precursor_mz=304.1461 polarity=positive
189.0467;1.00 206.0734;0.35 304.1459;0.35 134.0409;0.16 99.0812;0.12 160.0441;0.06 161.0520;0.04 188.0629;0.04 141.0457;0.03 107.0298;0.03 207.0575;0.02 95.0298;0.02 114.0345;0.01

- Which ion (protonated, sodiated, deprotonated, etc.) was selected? [M+H]+
- Mass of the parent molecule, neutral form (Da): 303.1383
- What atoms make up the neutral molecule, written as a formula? C16H18FN3O2
- Interpreted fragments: 206.0734 C10H9FN3O+; 189.0467 C10H6FN2O+; 99.0812 C6H11O+
- SMILES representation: O1CCCC(C)(NC(=O)c2ccn(-c3ccc(F)cc3)n2)C1
- Best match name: 1-(4-fluorophenyl)-N-(3-methyloxan-3-yl)-1H-pyrazole-3-carboxamide
- Which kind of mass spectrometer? Bruker timsTOF Pro 2
- CE: stepped 20/40/60 eV
- CCS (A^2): 171.6
